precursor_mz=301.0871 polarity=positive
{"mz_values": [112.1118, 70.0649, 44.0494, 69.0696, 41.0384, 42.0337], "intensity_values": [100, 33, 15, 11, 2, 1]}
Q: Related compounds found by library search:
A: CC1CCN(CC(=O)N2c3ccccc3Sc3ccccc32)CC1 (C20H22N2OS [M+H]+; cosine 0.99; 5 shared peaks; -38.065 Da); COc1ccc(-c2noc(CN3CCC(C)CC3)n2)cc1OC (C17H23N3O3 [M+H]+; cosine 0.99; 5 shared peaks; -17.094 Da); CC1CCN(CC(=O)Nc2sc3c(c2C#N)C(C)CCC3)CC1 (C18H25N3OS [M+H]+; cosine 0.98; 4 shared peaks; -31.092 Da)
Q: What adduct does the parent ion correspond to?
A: [M+H]+
Q: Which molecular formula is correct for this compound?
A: C14H18Cl2N2O
Q: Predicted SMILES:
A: CC1CCN(CC(=O)Nc2cc(Cl)cc(Cl)c2)CC1
Q: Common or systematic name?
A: N-(3,5-dichlorophenyl)-2-(4-methylpiperidin-1-yl)acetamide
Q: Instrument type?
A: Orbitrap ID-X
Q: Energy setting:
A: NCE 60
